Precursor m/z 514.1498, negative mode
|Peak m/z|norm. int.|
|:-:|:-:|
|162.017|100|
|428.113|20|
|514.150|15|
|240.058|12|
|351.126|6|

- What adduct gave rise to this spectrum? [M-H]-
- State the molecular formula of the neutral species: C27H25ClF3N3O2
- Give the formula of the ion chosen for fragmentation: C27H24ClF3N3O2-
- Fragment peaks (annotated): 351.126 C21H20ClN2O-, 162.017 C6H3F3NO-
- Assign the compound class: Stilbenes
- What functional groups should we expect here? amide; nitrile; benzene ring; pyridine; trifluoromethyl; aryl chloride
- Enter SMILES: c1cc(Cl)ccc1CC(c1cccc(C#N)c1)C(C)NC(=O)C(C)(C)Oc1ccc(C(F)(F)F)cn1
- Instrument: Orbitrap ID-X
- Which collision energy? NCE 15
